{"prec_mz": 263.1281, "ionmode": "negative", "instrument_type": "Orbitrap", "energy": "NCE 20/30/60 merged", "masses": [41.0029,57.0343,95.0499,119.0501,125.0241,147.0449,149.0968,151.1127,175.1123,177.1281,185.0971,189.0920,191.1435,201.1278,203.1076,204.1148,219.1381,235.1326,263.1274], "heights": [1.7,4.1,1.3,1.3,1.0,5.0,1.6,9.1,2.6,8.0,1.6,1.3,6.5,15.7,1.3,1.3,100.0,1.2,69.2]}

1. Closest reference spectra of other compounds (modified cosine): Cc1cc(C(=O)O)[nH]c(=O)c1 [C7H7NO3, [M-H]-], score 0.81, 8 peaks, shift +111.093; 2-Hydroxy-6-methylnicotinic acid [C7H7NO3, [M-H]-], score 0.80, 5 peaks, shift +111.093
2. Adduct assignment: [M-H]-
3. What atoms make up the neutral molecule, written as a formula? C15H20O4
4. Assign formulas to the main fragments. 219.1381 C14H19O2-, 201.1278 C14H17O-, 191.1435 C13H19O-, 177.1281 C12H17O-
5. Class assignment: Terpene lactones
6. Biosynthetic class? Terpenoids; Sesquiterpenoids; Germacrane sesquiterpenoids
7. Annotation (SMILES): CC1=C2CC3OC3(C)CCC3OC3(C)CC2OC1=O
